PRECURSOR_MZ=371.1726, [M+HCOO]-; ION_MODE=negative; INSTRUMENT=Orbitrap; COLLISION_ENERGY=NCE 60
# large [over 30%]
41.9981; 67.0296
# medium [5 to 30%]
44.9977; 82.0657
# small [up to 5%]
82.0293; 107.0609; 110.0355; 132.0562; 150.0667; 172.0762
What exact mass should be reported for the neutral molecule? 326.1743. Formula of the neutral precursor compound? C18H22N4O2. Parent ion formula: C19H23N4O4-. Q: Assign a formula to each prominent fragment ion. 82.0657 C5H8N-; 67.0296 C3H3N2-; 41.9981 CNO-. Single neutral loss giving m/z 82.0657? C14H15N3O4. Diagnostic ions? 41.9981 = cyanate. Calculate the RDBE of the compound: 10. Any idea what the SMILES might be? CC(C)n1nccc1C(=O)NC1CCC(=O)NC1c1ccccc1.
